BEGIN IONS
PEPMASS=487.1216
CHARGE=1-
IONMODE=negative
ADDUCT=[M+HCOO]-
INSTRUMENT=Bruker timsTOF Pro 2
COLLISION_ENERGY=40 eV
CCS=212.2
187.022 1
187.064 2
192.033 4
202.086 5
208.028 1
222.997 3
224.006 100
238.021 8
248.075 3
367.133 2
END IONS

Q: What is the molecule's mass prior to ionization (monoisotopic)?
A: 442.1230
Q: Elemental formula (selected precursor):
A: C23H24ClN4O4S-
Q: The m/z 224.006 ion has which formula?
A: C9H7ClN3S-
Q: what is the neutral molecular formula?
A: C22H23ClN4O2S
Q: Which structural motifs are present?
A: amide, methoxy, thioether, benzene ring, aryl chloride
Q: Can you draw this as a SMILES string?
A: COc1ccc(C(NC(=O)CSc2nnc(-c3ccc(Cl)cc3)n2C)C2CC2)cc1
